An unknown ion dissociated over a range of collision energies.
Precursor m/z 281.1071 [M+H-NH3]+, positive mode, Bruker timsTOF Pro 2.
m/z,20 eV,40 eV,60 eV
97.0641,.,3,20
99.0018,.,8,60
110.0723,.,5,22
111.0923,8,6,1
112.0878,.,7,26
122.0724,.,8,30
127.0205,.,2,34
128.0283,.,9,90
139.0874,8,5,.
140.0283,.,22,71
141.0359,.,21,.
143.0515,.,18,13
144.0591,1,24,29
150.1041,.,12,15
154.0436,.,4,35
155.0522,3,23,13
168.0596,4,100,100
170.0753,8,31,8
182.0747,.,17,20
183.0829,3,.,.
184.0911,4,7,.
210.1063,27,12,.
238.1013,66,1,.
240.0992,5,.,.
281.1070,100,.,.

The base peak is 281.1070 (C12H17N4O2S+) when the collision energy is low and 168.0596 (C7H10N3S+) when it is high.
fragments	238.1013 C11H16N3OS+; 210.1063 C10H16N3S+; 182.0747 C8H12N3S+; 170.0753 C7H12N3S+; 168.0596 C7H10N3S+; 154.0436 C6H8N3S+; 150.1041 C8H12N3+; 144.0591 C5H10N3S+
formula	C12H19N5O2S
smiles	CC(Sc1nnc(C(C)C)n1C1CC1)C(=O)NC(N)=O
